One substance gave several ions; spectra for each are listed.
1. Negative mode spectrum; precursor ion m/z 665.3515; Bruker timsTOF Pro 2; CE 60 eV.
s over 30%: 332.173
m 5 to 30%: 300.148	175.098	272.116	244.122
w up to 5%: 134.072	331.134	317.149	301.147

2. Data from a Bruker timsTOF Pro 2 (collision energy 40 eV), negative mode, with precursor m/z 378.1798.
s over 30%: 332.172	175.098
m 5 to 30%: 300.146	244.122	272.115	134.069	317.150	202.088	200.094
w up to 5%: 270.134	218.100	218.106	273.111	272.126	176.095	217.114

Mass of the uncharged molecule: 333.1794 from 665.3515 as [2M-H]-; 333.1816 from 378.1798 as [M+HCOO]-.
Q: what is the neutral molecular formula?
C16H23N5O3
Peak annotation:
from the [M+HCOO]- precursor, 332.172 C16H22N5O3-; 300.146 C15H18N5O2-; 272.115 C13H14N5O2-; 244.122 C12H14N5O-; 175.098 C9H11N4-
Connectivity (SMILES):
COC1CCOCC1NC(=O)c1cc(-c2c(C)nn(C)c2C)n[nH]1
Identify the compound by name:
rac-N-[(3R,4R)-4-methoxyoxan-3-yl]-1',3',5'-trimethyl-1H,1'H-[3,4'-bipyrazole]-5-carboxamide
